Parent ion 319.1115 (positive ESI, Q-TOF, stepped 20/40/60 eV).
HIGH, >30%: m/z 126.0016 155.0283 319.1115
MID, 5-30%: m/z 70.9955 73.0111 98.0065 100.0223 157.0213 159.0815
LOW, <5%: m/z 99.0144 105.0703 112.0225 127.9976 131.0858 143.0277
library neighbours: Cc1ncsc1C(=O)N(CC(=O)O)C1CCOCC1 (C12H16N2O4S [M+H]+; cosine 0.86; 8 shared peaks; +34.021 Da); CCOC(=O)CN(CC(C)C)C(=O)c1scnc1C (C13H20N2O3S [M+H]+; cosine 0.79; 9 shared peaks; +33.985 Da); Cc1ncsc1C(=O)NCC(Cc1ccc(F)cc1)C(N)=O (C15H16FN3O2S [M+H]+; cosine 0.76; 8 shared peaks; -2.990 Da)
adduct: [M+H]+
neutral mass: 318.1038
formula: C16H18N2O3S
smiles: Cc1ccc(CC(CNC(=O)c2scnc2C)C(=O)O)cc1
